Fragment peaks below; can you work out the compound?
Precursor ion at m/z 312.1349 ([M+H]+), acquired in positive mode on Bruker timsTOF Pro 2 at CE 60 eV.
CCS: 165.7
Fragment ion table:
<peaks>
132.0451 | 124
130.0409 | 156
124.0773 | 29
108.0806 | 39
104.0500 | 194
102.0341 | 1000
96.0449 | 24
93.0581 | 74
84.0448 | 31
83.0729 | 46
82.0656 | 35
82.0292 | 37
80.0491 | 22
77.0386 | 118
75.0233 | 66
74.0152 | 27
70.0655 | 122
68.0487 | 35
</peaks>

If [M+H]+ is correct, the neutral compound is 312.1349 - 1.0073 = 311.1276 Da.
formula_candidates=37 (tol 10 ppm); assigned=C17H17N3O3; error=+2.0 ppm; rdbe=11
Going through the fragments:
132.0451 C8H6NO+, loss of C9H12N2O2
108.0806 C7H10N+, loss of C10H8N2O3
104.0500 C7H6N+, loss of C10H12N2O3
102.0341 C7H4N+, loss of C10H14N2O3
93.0581 C6H7N+, loss of C11H11N2O3
83.0729 C5H9N+, loss of C12H9N2O3
77.0386 C6H5+, loss of C11H13N3O3; phenyl
75.0233 C6H3+, loss of C11H15N3O3
70.0655 C4H8N+, loss of C13H10N2O3; pyrrolinium (proline/pyrrolidine immonium)
Fragment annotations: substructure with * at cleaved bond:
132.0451 *COc1cccc(C#N)c1
104.0500 *c1cccc(C#N)c1
102.0341 *c1cccc(C#N)c1
77.0386 *c1cccc(*)c1
Structure: Cc1cc(C2CCCN2C(=O)COc2cccc(C#N)c2)on1 (C17H17N3O3).
